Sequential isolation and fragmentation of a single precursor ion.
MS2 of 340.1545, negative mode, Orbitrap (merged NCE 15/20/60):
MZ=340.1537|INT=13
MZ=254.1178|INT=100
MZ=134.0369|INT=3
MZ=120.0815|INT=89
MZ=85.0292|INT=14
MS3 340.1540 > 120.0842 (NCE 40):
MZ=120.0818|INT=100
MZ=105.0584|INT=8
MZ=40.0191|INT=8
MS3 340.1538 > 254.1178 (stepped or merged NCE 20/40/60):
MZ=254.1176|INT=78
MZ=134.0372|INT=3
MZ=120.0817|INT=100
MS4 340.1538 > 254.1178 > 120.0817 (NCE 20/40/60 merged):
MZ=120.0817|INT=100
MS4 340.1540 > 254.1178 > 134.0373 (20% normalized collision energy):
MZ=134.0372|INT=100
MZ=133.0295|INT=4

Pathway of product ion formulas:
C20H22NO4- -(C4H6O2)-> C16H16NO2- -(C8H6O2)-> C8H10N-
C20H22NO4- -(C4H6O2)-> C16H16NO2- -(C8H10N)-> C8H6O2-
Adduct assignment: [M-H]-
Which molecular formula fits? C20H23NO4
Identify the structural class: Benzenoids > Benzene and substituted derivatives > Phenoxyacetic acid derivatives
Any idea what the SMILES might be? Cc1cc(C)cc(NC(=O)Cc2ccc(OC(C)(C)C(=O)O)cc2)c1
Known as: Efaproxiral
